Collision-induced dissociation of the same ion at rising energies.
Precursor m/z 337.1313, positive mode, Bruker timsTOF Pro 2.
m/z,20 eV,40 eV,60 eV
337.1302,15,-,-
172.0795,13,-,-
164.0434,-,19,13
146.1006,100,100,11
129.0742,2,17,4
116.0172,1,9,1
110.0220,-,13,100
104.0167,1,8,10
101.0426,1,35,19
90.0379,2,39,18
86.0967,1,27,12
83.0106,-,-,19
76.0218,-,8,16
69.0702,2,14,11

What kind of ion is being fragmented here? [M+H]+. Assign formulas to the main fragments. 172.0795 C8H14NOS+; 164.0434 C5H5F3N3+; 146.1006 C7H16NS+; 129.0742 C7H13S+; 101.0426 C5H9S+; 90.0379 C3H8NS+; 86.0967 C5H12N+; 83.0106 C2H2F3+. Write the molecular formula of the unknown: C13H19F3N4OS. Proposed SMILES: CC(C)C1CN(C(=O)Nc2cnn(CC(F)(F)F)c2)CCS1. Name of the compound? 2-(propan-2-yl)-N-[1-(2,2,2-trifluoroethyl)-1H-pyrazol-4-yl]thiomorpholine-4-carboxamide.
